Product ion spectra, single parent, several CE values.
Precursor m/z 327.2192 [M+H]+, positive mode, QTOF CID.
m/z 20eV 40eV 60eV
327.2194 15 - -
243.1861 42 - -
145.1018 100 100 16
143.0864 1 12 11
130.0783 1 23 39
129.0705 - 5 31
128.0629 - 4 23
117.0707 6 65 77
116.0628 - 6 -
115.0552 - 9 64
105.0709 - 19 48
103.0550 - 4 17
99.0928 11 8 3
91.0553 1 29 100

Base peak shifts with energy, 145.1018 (C11H13+) first, then 91.0553 (C7H7+) at the top of the ramp.
Deduce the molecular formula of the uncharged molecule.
C19H26N4O
Proposed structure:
Cc1noc(C2CN(CC3(C)CC3c3ccccc3)CCN2C)n1
